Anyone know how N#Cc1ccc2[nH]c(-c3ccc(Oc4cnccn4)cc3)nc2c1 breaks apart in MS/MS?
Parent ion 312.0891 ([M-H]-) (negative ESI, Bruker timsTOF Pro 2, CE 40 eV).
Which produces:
mz           intensity    ion
--------------------------------------
233.061      1.00         C14H7N3O-
284.094      0.39         C17H10N5-
243.068      0.35
205.064      0.32
257.083      0.18         C16H9N4-
312.089      0.17         C18H10N5O-
217.064      0.07
256.076      0.06
